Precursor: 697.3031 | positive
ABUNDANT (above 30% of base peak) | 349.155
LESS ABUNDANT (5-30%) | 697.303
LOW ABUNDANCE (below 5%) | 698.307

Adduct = [2M+H]+
Formula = C21H20N2O3
Fragments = 349.155 C21H21N2O3+
Instrument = Bruker timsTOF Pro 2
Collision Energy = 20 eV
Ccs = 253.8
